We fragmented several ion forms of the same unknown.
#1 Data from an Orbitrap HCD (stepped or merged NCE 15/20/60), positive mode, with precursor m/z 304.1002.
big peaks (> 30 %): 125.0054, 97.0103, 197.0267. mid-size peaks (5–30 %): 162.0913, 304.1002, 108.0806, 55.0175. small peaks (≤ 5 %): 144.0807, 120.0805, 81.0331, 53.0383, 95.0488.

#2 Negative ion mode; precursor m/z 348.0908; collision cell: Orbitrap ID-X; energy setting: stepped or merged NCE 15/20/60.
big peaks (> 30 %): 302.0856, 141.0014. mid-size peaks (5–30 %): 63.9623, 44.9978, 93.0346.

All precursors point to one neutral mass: 303.0929 from 304.1002 as [M+H]+, 303.0926 from 348.0908 as [M+HCOO]-.
Formula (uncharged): C16H17NO3S. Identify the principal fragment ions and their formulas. from the [M+H]+ precursor, 197.0267 C9H9O3S+; 162.0913 C10H12NO+; 125.0054 C6H5OS+; 108.0806 C7H10N+; 97.0103 C5H5S+. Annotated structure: Cc1ccccc1NC(=O)CCS(=O)(=O)c1ccccc1.
